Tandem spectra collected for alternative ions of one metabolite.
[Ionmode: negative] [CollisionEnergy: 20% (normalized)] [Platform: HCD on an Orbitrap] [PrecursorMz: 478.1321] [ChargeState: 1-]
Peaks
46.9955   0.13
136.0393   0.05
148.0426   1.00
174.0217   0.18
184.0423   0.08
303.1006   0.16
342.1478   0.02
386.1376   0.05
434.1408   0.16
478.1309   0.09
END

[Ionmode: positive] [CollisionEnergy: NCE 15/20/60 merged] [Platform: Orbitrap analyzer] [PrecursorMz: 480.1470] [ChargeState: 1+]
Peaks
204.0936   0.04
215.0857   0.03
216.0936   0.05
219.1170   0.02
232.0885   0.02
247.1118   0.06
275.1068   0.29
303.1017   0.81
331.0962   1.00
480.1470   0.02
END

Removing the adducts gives 479.1394 from 478.1321 as [M-H]-, 479.1397 from 480.1470 as [M+H]+.
1. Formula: C26H25NO6S
2. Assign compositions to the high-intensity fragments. from the [M+H]+ precursor, 331.0962 C21H15O4+, 303.1017 C20H15O3+, 275.1068 C19H15O2+, 247.1118 C18H15O+
3. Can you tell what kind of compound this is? Benzofurans
4. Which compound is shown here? EiM07-29218
5. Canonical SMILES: CSCCC(NC(=O)Cc1c(C)c2cc3c(-c4ccc(C)cc4)coc3cc2oc1=O)C(=O)O
